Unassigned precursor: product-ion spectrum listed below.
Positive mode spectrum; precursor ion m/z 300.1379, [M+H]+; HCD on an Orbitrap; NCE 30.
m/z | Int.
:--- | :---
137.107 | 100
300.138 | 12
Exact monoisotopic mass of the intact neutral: 299.1304
Parent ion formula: C13H22N3O3S+
Q: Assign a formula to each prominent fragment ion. 137.107 C8H13N2+
What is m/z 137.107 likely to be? C8H13N2+
Proposed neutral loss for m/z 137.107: C5H9NO3S
What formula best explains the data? C13H21N3O3S
Rings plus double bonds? 5
Which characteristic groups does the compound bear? amide, sulfone, pyrazole
Assigned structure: Cc1nn(C)c(C)c1C(C)C(=O)N1CCS(=O)(=O)CC1
